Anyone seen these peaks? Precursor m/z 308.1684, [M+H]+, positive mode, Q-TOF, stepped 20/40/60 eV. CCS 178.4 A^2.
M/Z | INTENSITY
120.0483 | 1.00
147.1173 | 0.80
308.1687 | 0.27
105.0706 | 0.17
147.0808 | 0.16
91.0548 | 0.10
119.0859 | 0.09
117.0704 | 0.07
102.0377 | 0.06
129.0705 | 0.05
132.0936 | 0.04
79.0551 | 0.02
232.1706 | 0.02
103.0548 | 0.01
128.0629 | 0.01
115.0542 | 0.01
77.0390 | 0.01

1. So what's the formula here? C17H25NO2S
2. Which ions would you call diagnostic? 91.0548 = benzyl/tropylium
3. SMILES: C(=O)(CC(C)c1ccc(C(C)C)cc1)N1CCS(=O)CC1
4. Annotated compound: 4-{3-[4-(propan-2-yl)phenyl]butanoyl}-1lambda4-thiomorpholin-1-one
